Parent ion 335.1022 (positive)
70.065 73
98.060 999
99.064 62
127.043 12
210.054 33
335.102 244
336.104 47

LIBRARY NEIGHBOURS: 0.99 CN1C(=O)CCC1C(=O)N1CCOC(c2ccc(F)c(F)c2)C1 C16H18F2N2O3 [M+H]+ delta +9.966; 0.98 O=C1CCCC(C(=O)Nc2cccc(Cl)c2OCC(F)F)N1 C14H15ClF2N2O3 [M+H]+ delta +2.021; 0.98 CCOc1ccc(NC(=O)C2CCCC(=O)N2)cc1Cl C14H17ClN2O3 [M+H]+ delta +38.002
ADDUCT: [M+H]+
CANDIDATE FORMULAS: C14H14F4N2O3 (+2.6 ppm), C19H20ClFS (-2.7 ppm), C11H18F4N2O3S (-7.5 ppm); 93 CHNOPSFCl formulas within 10 ppm
FORMULA: C14H14F4N2O3
PRECURSOR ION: C14H15F4N2O3+
FRAGMENTS: 210.054 C8H8F4NO+; 98.060 C5H8NO+; 70.065 C4H8N+
SMILES: O=C1CCCC(C(=O)Nc2ccc(F)cc2OCC(F)(F)F)N1
NAME: (2R)-N-[4-fluoro-2-(2,2,2-trifluoroethoxy)phenyl]-6-oxopiperidine-2-carboxamide
INSTRUMENT: Bruker timsTOF Pro 2
COLLISION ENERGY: 20/40/60 eV combined
CCS: 173.8
